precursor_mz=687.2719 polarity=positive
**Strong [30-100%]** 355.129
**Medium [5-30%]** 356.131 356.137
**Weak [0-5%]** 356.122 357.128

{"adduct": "[2M+Na]+", "formula": "C17H21ClN4O", "fragments": "355.129 C17H21ClN4NaO+", "instrument": "Bruker timsTOF Pro 2", "collision_energy": "stepped 20/40/60 eV", "ccs": "270.7"}
